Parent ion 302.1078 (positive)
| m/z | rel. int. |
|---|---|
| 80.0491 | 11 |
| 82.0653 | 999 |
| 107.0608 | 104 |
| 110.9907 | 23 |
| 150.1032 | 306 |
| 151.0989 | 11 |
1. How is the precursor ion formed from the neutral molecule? [M+H]+
2. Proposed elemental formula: C14H15N5OS
3. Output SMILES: n1nc(C(C)N2CC(n3cccn3)C2)oc1-c1cccs1
4. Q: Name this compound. 2-{1-[3-(1H-pyrazol-1-yl)azetidin-1-yl]ethyl}-5-(thiophen-2-yl)-1,3,4-oxadiazole
5. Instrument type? Bruker timsTOF Pro 2
6. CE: 40 eV
7. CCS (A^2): 167.7
